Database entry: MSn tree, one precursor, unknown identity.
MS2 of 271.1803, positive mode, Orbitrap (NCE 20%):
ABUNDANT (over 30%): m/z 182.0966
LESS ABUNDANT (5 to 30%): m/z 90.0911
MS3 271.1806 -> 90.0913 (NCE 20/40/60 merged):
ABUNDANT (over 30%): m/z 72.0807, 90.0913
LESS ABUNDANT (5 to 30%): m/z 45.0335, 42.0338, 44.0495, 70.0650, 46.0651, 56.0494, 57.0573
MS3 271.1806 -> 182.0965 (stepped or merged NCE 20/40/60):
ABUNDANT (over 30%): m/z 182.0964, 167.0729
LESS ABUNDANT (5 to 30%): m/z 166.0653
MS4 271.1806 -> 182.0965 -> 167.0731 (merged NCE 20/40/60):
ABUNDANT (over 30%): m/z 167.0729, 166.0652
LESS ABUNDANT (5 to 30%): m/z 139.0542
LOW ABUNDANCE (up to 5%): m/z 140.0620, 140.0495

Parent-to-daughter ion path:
C17H23N2O+ -(C13H11N)-> C4H12NO+
C17H23N2O+ -(C4H11NO)-> C13H12N+ -(CH3)-> C12H9N+
Ion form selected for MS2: [M+H]+. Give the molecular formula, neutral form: C17H22N2O. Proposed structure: CN(C)CCOC(C)(c1ccccc1)c1ccccn1. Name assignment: UNII-WC177DTO9Q.
